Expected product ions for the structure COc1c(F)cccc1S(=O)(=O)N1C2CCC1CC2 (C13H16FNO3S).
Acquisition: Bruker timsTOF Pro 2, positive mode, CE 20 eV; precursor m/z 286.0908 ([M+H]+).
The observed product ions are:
189.002:100 206.029:56 81.071:47 286.092:46 79.055:8 97.045:3 141.035:2
CCS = 152.2
